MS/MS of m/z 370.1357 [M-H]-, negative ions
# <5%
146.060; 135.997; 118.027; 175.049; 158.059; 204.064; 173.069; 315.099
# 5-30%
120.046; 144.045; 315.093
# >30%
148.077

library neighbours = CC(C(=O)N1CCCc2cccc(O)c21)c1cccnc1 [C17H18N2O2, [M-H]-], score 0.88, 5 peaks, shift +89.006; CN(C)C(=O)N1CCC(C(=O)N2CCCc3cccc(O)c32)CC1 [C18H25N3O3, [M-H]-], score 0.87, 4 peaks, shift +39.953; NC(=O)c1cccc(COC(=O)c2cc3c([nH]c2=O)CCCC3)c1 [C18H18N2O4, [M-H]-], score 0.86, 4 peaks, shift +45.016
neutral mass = 371.1401
formula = C20H22ClN3O2
name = 3-[2-(3-chlorophenyl)piperazine-1-carbonyl]-1,2,5,6,7,8-hexahydroquinolin-2-one
smiles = O=C(c1cc2c([nH]c1=O)CCCC2)N1CCNCC1c1cccc(Cl)c1
instrument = Bruker timsTOF Pro 2
collision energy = 60 eV
ccs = 194.3
